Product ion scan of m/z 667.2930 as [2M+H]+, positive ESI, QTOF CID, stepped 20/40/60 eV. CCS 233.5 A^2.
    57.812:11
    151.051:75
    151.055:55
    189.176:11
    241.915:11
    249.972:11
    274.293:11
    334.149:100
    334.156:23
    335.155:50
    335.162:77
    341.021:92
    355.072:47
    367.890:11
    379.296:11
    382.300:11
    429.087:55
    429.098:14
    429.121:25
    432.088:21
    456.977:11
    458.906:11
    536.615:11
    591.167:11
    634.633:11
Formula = C15H19N5O4
Fragments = 151.051 C7H7N2O2+
Smiles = Cn1cc(OC2COCC2NC(=O)c2cnn3c2OCCC3)cn1
